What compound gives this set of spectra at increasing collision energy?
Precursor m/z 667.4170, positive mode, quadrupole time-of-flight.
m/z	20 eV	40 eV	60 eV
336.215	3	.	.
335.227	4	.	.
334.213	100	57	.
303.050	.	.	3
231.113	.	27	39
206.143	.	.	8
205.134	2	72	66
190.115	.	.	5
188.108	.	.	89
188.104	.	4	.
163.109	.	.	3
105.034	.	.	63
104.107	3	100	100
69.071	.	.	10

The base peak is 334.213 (C18H28N3O3+) when the collision energy is low and 104.107 (C5H14NO+) when it is high.
{"adduct": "[2M+H]+", "fragments": "334.213 C18H28N3O3+; 231.113 C13H15N2O2+; 205.134 C12H17N2O+; 188.108 C12H14NO+; 105.034 C7H5O+; 104.107 C5H14NO+; 69.071 C5H9+", "formula": "C18H27N3O3", "name": "1-(1-benzoylpiperidin-4-yl)-3-[(2S)-1-hydroxy-3-methylbutan-2-yl]urea", "smiles": "CC(C)C(CO)NC(=O)NC1CCN(C(=O)c2ccccc2)CC1"}
